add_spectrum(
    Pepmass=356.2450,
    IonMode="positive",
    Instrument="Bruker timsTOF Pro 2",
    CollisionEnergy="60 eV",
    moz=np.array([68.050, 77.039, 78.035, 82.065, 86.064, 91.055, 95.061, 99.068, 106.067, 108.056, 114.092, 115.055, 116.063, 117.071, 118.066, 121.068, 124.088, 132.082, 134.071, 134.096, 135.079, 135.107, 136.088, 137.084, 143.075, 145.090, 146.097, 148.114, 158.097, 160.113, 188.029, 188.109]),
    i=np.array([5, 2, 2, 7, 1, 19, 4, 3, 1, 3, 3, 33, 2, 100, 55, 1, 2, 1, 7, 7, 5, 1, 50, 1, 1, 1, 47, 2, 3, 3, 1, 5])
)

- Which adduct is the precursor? [M+H]+
- Neutral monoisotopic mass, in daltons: 355.2372
- What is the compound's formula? C20H29N5O
- Identify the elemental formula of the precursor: C20H30N5O+
- Key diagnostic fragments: 91.055 = benzyl/tropylium
- What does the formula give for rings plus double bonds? 9
- Which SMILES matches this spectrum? CN(Cc1nnc(C2CC2)n1C)CC1OCCN(C)C1c1ccccc1
